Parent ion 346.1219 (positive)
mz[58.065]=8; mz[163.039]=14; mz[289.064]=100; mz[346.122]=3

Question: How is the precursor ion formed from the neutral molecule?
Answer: [M+H]+
Question: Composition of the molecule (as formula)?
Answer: C17H19N3O3S
Question: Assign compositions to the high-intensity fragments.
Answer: 289.064 C14H13N2O3S+; 163.039 C9H7O3+; 58.065 C3H8N+
Question: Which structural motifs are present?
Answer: ester; amide; methoxy; tertiary amine; benzene ring; thiazole
Question: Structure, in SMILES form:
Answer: CCN1CCc2nc(NC(=O)c3ccc(C(=O)OC)cc3)sc2C1
Question: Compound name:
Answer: METHYL 4-({5-ETHYL-4H,5H,6H,7H-[1,3]THIAZOLO[5,4-C]PYRIDIN-2-YL}CARBAMOYL)BENZOATE
Question: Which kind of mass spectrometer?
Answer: Orbitrap ID-X
Question: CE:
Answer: 20% (normalized)
